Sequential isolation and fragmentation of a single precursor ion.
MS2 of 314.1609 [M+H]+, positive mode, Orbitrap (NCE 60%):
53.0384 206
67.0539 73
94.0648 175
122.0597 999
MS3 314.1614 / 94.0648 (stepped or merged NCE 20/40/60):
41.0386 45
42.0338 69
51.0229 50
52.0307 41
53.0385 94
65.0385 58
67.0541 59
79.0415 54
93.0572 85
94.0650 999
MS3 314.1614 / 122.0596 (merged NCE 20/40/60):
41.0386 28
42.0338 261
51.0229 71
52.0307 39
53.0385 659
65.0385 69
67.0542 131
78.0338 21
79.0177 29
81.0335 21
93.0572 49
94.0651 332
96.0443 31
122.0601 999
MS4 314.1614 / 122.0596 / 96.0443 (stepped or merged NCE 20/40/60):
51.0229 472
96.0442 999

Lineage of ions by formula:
C16H20N5O2+, minus C10H12N4O2 gives C6H8N+
C16H20N5O2+, minus C9H12N4O gives C7H8NO+, minus C2H2 gives C5H6NO+
- Assigned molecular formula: C16H19N5O2
- SMILES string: COc1ccc(CN2CCC(NC(=O)c3cnccn3)C2)cn1
- What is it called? N-{1-[(6-METHOXYPYRIDIN-3-YL)METHYL]PYRROLIDIN-3-YL}PYRAZINE-2-CARBOXAMIDE
